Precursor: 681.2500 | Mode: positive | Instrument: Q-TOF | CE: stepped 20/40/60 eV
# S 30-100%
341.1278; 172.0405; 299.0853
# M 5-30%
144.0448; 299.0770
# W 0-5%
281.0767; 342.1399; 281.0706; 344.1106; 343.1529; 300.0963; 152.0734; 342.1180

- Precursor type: [2M+H]+
- Neutral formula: C19H17FN2O3
- Give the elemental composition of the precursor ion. C38H35F2N4O6+
- Note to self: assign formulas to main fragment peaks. 144.0448 C9H6NO+
- Number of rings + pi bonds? 12
- Please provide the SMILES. CC(C)Oc1ccc(F)cc1NC(=O)c1cc2ccccc2c(=O)[nH]1
- Assigned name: N-[5-fluoro-2-(propan-2-yloxy)phenyl]-1-oxo-1,2-dihydroisoquinoline-3-carboxamide
